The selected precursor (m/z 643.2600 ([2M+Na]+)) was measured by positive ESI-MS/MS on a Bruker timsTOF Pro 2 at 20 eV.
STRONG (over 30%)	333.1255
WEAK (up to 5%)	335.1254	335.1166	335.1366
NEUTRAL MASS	310.1351
FORMULA	C15H22N2O3S
